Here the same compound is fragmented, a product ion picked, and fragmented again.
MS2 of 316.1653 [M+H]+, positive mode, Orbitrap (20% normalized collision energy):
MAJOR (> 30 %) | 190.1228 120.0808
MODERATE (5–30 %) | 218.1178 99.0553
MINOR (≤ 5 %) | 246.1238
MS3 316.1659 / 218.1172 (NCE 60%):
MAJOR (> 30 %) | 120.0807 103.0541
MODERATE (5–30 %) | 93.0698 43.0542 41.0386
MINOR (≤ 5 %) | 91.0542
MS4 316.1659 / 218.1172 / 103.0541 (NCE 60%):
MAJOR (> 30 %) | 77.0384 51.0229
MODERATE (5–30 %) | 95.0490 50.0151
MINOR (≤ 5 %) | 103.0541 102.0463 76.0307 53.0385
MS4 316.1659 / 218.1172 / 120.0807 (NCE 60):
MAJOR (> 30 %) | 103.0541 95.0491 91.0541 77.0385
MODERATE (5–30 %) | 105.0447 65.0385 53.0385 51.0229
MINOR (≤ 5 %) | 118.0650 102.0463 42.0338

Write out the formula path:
C17H22N3O3+, minus C4H6N2O gives C13H16NO2+, minus C5H9NO2 gives C8H7+
C17H22N3O3+, minus C4H6N2O gives C13H16NO2+, minus C5H6O2 gives C8H10N+
Q: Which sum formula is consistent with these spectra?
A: C17H21N3O3
Q: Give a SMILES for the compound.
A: c1cccc(CC(NC(=O)C(C)C)C(=O)Nc2cc(C)on2)c1
